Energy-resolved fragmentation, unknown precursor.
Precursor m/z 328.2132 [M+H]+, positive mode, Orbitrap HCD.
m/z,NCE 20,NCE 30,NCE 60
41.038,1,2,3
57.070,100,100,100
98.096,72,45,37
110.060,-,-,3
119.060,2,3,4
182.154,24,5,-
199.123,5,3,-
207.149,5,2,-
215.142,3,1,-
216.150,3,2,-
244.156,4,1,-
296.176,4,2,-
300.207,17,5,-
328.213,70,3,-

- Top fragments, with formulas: 182.154 C11H20NO+; 98.096 C6H12N+; 57.070 C4H9+
- Which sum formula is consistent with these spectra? C18H25N5O
- Can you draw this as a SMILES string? CC(C)(C)C(=O)N1CCC(Cn2cc(-c3ccccn3)nn2)CC1
